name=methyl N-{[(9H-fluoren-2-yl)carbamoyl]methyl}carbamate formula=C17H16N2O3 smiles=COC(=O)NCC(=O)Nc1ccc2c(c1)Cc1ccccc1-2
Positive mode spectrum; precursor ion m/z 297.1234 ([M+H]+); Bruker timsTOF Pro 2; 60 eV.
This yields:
[88.040,64] C3H6NO2+
[139.054,28]
[141.071,27]
[152.063,51] C12H8+
[153.070,81] C12H9+
[163.055,36] C13H7+
[164.063,106] C13H8+
[165.070,999] C13H9+
[167.073,143] C12H9N+
[178.078,31]
[180.081,263] C13H10N+
[181.087,201]
[182.096,47] C13H12N+
[193.089,27] C14H11N+
